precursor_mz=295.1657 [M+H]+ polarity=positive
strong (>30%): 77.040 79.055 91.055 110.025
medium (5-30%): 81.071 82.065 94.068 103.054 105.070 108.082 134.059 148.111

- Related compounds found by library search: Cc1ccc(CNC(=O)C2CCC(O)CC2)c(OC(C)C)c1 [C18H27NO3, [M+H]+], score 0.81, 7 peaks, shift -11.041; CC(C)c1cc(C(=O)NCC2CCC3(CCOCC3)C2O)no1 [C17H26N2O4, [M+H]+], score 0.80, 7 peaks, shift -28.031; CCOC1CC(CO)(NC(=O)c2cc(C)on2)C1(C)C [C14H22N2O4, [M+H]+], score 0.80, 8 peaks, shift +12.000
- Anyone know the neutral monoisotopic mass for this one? 294.1580
- Candidate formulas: C15H28ClFS (0.0 ppm), C15H22N2O4 (+1.6 ppm), C13H27FN2S2 (-5.3 ppm), C13H19FN6O (-6.8 ppm); 22 CHNOPSFCl formulas within 10 ppm
- State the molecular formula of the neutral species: C15H22N2O4
- Ion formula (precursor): C15H23N2O4+
- SMILES: Cc1conc1C(=O)N1CC2(CCOCC2)CCC1CO
- Which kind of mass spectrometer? Bruker timsTOF Pro 2
- Which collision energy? 60 eV
- CCS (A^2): 165.8
